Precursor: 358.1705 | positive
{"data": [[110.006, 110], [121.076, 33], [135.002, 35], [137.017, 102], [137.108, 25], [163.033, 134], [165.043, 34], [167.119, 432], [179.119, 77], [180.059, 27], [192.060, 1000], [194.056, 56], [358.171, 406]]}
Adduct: [M+H]+
Formula: C18H23N5OS
Fragments: 192.060 C9H10N3S+; 179.119 C10H15N2O+; 167.119 C9H15N2O+; 163.033 C8H7N2S+; 137.017 C6H5N2S+; 135.002 C6H3N2S+; 121.076 C7H9N2+
Smiles: CCc1nc(NCC2CCOC2c2ccnn2CC)c2ccsc2n1
Instrument: Bruker timsTOF Pro 2
Collision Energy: 20/40/60 eV combined
Ccs: 185.3
